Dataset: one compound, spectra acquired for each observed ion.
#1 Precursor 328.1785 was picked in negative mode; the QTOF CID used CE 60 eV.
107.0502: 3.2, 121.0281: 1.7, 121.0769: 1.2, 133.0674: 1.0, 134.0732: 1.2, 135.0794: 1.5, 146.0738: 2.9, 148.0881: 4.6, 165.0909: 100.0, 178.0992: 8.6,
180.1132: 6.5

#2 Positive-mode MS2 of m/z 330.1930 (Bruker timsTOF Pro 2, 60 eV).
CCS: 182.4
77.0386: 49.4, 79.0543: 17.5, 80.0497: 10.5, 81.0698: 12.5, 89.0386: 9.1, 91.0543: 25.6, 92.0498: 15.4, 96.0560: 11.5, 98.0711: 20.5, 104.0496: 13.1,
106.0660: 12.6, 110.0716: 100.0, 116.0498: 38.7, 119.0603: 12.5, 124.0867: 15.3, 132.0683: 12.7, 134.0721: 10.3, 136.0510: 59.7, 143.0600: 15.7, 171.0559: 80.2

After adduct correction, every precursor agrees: 329.1858 from 328.1785 as [M-H]-; 329.1857 from 330.1930 as [M+H]+.
1. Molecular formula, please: C17H23N5O2
2. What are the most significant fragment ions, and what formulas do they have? from the [M+H]+ precursor, 136.0510 C6H6N3O+, 116.0498 C8H6N+, 110.0716 C5H8N3+, 91.0543 C7H7+, 77.0386 C6H5+
3. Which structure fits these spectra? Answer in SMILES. C#CCCC1(CCC(=O)Nc2cc(C3CCCOC3)nn2C)N=N1
